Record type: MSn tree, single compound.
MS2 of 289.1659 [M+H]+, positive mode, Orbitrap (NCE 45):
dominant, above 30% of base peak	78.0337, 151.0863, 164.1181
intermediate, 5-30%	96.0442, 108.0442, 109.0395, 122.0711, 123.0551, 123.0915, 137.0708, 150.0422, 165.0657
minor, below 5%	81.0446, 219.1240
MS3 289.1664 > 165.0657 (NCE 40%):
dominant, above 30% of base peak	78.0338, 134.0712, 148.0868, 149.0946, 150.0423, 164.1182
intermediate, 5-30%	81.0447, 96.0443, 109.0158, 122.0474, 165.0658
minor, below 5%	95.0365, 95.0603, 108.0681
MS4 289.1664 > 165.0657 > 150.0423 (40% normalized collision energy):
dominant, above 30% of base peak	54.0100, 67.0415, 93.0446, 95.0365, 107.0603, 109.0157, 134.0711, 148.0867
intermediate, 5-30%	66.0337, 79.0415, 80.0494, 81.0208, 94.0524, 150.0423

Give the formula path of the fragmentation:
C15H21N4O2+ -(C7H12N2)-> C8H9N2O2+ -(CH3)-> C7H6N2O2+
Q: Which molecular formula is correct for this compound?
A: C15H20N4O2
Q: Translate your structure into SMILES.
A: O=C(c1cc(C(C)C)nn1C)N(C)c1ncccc1OC
